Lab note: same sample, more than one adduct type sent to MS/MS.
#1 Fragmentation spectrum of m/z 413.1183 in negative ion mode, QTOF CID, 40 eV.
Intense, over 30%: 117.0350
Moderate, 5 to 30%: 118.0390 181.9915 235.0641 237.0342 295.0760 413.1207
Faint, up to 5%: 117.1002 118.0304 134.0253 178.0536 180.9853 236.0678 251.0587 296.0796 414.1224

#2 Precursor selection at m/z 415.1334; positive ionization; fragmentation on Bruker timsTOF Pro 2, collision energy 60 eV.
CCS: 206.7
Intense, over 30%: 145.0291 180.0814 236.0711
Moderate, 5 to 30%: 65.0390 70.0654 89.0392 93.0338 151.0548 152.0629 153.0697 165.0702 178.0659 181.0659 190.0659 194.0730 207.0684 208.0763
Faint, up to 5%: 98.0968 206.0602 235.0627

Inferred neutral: 414.1256 from 413.1183 as [M-H]-, 414.1261 from 415.1334 as [M+H]+
FORMULA: C21H22N2O5S
FRAGMENTS: from the [M+H]+ precursor, 236.0711 C15H10NO2+, 208.0763 C14H10NO+, 145.0291 C9H5O2+, 89.0392 C7H5+, 65.0390 C5H5+
NAME: N-{4-[(2,6-dimethylmorpholin-4-yl)sulfonyl]phenyl}-1-benzofuran-2-carboxamide
SMILES: CC1CN(S(=O)(=O)c2ccc(NC(=O)c3cc4ccccc4o3)cc2)CC(C)O1
